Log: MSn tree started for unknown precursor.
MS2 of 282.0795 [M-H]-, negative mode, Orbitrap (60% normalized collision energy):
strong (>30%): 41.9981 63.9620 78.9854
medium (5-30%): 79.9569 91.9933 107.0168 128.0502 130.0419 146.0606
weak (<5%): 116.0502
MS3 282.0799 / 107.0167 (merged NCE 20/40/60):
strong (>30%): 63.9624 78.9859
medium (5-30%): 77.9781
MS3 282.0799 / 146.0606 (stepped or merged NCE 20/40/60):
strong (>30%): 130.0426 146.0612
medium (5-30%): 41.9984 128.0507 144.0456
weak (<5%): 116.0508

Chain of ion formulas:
C13H16NO4S-, minus C10H9NO2 gives C3H7O2S-
C13H16NO4S-, minus C4H8O3S gives C9H8NO-
What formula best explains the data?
C13H17NO4S
Chemical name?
N-[(1S,2R)-2-hydroxy-2,3-dihydro-1H-inden-1-yl]-2-methanesulfonylpropanamide
Write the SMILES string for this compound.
C(=O)(NC1c2ccccc2CC1O)C(C)S(C)(=O)=O
